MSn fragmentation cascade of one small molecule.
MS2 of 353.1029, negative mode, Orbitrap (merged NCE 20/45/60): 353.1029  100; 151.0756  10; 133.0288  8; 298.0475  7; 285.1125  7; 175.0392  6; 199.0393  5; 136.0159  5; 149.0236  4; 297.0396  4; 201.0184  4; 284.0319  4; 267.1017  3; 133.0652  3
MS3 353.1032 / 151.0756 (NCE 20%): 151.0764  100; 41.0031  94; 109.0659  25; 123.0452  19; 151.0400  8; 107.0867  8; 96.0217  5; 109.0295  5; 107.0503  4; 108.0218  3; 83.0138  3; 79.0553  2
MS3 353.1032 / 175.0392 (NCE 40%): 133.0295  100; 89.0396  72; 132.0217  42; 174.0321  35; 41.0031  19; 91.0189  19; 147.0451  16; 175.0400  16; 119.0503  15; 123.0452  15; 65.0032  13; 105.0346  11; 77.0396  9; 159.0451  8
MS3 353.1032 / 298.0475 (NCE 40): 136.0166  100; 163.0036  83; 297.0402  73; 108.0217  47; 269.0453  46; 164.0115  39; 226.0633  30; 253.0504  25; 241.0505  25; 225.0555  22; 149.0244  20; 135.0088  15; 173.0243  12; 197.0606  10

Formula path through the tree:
C20H17O6-, minus C10H10O3 gives C10H7O3-
C20H17O6-, minus C4H7 gives C16H10O6-
Q: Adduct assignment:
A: [M-H]-
Q: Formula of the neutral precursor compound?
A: C20H18O6
Q: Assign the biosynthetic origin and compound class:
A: Shikimates and Phenylpropanoids > Isoflavonoids > Isoflavones
Q: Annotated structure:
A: CC(C)=CCc1c(O)cc(O)c2c(=O)c(-c3ccc(O)cc3O)coc12
Q: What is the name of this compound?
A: 2,3-Dehydrokievitone
Q: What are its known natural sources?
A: Phaseolus vulgaris, Lupinus luteus and others
